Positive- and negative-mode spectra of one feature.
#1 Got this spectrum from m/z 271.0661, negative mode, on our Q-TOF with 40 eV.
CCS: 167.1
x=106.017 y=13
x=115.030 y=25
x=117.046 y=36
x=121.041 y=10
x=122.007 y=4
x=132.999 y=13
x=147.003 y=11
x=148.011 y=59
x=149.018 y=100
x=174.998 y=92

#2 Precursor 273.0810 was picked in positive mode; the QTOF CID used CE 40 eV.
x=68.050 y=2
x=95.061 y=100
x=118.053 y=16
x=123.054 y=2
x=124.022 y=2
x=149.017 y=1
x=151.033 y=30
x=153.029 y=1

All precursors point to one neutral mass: 272.0734 from 271.0661 as [M-H]-; 272.0737 from 273.0810 as [M+H]+.
Molecular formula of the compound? C13H12N4OS
For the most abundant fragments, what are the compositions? from the [M+H]+ precursor, 151.033 C7H7N2S+; 95.061 C5H7N2+
Best-matching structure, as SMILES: c1cc2sncc2cc1NC(=O)Cc1cnn(C)c1
Record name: N-(1,2-benzothiazol-5-yl)-2-(1-methyl-1H-pyrazol-4-yl)acetamide
